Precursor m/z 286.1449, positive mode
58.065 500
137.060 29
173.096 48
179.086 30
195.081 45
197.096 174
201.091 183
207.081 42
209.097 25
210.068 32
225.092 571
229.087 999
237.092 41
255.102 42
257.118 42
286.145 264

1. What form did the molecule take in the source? [M+H]+
2. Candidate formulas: C10H19N7OS (+1.6 ppm), C7H20FN7O2S (-2.4 ppm), C17H19NO3 (+4.0 ppm), C11H21F2NO5 (-4.1 ppm); 14 CHNOPSFCl formulas within 5 ppm
3. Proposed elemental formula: C17H19NO3
4. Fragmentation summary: 229.087 C14H13O3+; 225.092 C15H13O2+; 201.091 C13H13O2+; 197.096 C14H13O+; 58.065 C3H8N+
5. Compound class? Alkaloids and derivatives > Amaryllidaceae alkaloids > Galanthamine-type amaryllidaceae alkaloids
6. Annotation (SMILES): COc1ccc2c3c1OC1CC(=O)C=CC31CCN(C)C2
7. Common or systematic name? Galanthaminone
8. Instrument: Orbitrap ID-X
9. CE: NCE 30%
